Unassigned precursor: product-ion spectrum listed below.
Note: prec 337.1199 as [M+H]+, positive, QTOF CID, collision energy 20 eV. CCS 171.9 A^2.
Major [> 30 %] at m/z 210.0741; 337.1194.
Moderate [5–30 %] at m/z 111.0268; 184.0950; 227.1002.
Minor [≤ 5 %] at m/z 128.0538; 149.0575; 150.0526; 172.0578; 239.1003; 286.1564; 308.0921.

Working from [M+H]+: M = 337.1199 - 1.0073 = 336.1126 Da.
Of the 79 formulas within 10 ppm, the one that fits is C14H19F3N2O2S (+2.1 ppm, RDBE 5).
Peak-by-peak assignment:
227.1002 C8H14F3N2O2+, loss of C6H6S
210.0741 C8H11F3NO2+, loss of C6H9NS
184.0950 C7H13F3NO+, loss of C7H7NOS
111.0268 C6H7S+, loss of C8H13F3N2O2
Candidate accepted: O=C(NCCc1cccs1)N1CCC(C(O)C(F)(F)F)CC1, C14H19F3N2O2S.
